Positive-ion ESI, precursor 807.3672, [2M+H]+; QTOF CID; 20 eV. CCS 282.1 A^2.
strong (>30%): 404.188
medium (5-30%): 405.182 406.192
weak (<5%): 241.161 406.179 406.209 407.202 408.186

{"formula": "C22H29NO4S", "fragments": "404.188 C22H30NO4S+", "smiles": "COc1ccc(C23CC4CC(CC(C(=O)NC5CCS(=O)(=O)C5)(C4)C2)C3)cc1", "name": "N-(1,1-dioxo-1lambda6-thiolan-3-yl)-3-(4-methoxyphenyl)adamantane-1-carboxamide"}
